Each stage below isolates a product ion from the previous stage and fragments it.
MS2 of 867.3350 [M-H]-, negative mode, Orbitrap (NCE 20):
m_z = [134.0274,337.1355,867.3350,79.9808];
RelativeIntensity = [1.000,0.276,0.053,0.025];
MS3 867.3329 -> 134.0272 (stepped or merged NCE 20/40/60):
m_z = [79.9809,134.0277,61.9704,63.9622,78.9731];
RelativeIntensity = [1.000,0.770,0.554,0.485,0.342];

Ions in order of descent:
C40H51F4N6O9S- -(C36H43F4N5O7)-> C4H8NO2S-
State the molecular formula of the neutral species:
C40H52F4N6O9S
Deduced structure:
CCC1C2CN(C(=O)C(C(C)(C)C)NC(=O)OC3CC3CCCCC(F)(F)c3nc4ccc(OC)cc4nc3O2)C1C(=O)NC1(C(=O)NS(=O)(=O)C2(C)CC2)CC1C(F)F
Which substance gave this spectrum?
Voxilaprevir
